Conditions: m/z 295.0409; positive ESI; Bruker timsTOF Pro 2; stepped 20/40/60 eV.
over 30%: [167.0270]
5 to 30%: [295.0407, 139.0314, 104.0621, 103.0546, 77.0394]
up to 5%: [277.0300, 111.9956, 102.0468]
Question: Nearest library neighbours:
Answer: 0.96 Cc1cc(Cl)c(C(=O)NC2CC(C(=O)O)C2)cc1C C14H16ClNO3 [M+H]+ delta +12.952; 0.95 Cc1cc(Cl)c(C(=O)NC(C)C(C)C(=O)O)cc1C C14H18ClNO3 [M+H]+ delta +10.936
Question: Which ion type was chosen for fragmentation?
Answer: [M+H]+
Question: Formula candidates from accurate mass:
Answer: C10H7FN6O2S (+0.3 ppm), C14H12Cl2N2O (+3.2 ppm), C17H8ClFN2 (-8.1 ppm); 71 CHNOPSFCl formulas within 10 ppm
Question: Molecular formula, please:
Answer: C14H12Cl2N2O
Question: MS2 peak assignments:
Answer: 277.0300 C14H11Cl2N2+, 167.0270 C9H8ClO+, 139.0314 C8H8Cl+, 104.0621 C8H8+, 103.0546 C8H7+, 77.0394 C6H5+
Question: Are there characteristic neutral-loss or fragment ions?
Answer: 77.0394 = phenyl
Question: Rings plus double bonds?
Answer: 9
Question: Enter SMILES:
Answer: Cc1cc(Cl)c(C(=O)Nc2ncccc2Cl)cc1C
Question: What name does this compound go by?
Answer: 2-chloro-N-(3-chloropyridin-2-yl)-4,5-dimethylbenzamide
